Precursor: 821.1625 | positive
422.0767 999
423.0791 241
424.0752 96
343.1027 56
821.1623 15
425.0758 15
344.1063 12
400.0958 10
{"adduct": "[2M+Na]+", "formula": "C17H16F3N3O3S", "precursor_ion": "C34H32F6N6NaO6S2+", "instrument": "Bruker timsTOF Pro 2", "collision_energy": "20/40/60 eV combined", "ccs": "259.3"}
